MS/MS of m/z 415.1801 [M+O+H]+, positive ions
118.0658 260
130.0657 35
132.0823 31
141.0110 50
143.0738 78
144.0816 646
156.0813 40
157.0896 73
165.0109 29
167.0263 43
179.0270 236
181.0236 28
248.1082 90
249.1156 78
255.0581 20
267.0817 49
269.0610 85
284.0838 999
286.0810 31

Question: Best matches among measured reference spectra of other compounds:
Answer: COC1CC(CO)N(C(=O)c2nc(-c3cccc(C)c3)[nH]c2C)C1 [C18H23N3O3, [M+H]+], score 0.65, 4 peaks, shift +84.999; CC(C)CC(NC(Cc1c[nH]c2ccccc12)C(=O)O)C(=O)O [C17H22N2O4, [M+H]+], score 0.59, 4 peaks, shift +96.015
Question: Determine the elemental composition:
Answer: C23H27ClN2O2
Question: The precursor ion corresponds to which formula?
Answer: C23H28ClN2O3+
Question: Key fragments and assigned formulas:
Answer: 284.0838 C17H15ClNO+, 144.0816 C10H10N+, 118.0658 C8H8N+
Question: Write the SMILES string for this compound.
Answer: OCC1CCN(Cc2ccccc2NCC2=Cc3cc(Cl)ccc3OC2)CC1
Question: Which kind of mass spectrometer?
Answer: Bruker timsTOF Pro 2
Question: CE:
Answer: 40 eV
Question: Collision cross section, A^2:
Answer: 200.7
